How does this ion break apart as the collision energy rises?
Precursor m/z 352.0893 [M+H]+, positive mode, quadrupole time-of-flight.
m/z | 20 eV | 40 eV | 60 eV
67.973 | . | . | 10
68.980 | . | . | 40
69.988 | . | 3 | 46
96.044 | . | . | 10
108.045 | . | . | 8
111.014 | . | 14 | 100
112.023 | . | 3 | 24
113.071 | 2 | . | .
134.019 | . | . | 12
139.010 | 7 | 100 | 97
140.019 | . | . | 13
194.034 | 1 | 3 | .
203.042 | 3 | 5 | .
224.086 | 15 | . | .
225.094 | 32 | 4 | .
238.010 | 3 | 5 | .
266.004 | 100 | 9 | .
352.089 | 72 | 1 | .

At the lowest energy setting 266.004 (C12H9ClNO2S+) is the base peak; at the highest, 111.014 (C5H5NS+) is.
Major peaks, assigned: 266.004 C12H9ClNO2S+; 224.086 C10H14N3OS+; 140.019 C6H6NOS+; 112.023 C5H6NS+; 111.014 C5H5NS+
Which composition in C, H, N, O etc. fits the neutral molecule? C16H18ClN3O2S
Which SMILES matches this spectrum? Cc1nc(COc2ccc(Cl)cc2)sc1C(=O)N1CCC(N)C1
